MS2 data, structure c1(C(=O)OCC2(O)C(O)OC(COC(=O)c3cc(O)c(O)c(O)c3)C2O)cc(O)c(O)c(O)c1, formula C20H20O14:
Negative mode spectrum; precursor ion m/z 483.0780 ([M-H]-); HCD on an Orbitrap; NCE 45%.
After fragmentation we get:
DOMINANT [over 30%] | 169.0133 [C7H5O5-]
INTERMEDIATE [5 to 30%] | 125.0237 [C6H5O3-]	241.0346 [C10H9O7-]
MINOR [up to 5%] | 313.0557 [C13H13O9-]
